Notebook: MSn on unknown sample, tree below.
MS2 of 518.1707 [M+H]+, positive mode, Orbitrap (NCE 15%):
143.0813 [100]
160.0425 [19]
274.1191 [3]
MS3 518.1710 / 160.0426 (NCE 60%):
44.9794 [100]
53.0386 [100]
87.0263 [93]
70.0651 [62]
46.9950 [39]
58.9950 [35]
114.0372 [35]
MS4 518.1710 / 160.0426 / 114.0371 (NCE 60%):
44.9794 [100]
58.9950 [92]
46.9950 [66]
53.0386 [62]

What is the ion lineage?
C23H28N5O7S+, minus C17H18N4O5 gives C6H10NO2S+, minus CH2O2 gives C5H8NS+
Formula: C23H27N5O7S
What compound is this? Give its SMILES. CCN1CCN(C(=O)NC(C(=O)NC2C(=O)N3C2SC(C)(C)C3C(=O)O)c2ccccc2)C(=O)C1=O
Identify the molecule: piperacillin
